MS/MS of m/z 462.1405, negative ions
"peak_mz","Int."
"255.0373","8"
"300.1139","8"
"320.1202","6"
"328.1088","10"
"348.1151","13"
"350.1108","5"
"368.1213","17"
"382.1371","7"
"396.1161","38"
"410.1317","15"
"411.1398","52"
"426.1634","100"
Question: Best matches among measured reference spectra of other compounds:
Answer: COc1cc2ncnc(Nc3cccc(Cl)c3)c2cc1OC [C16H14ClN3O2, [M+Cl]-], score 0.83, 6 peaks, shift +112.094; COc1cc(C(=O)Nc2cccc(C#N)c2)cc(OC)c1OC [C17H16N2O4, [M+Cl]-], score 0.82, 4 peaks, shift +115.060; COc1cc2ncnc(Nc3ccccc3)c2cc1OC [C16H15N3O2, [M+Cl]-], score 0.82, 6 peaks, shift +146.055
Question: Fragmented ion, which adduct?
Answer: [M+Cl]-
Question: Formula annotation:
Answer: C23H23F2N3O3
Question: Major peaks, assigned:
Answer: 426.1634 C23H22F2N3O3-; 411.1398 C22H19F2N3O3-; 410.1317 C22H18F2N3O3-; 396.1161 C21H16F2N3O3-; 368.1213 C20H16F2N3O2-
Question: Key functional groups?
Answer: amide; methoxy; aniline nitrogen; benzene ring; pyridine; piperidine; aryl fluoride
Question: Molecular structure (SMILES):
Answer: COc1cc2nc(C(=O)N3CCCCC3)cc(Nc3ccc(F)c(F)c3)c2cc1OC
Question: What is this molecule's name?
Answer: N-(3,4-DIFLUOROPHENYL)-6,7-DIMETHOXY-2-(PIPERIDINE-1-CARBONYL)QUINOLIN-4-AMINE
Question: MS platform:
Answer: Orbitrap ID-X, MSn scans merged into one pseudo-MS2
Question: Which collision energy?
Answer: stepped or merged NCE 15/20/40/60
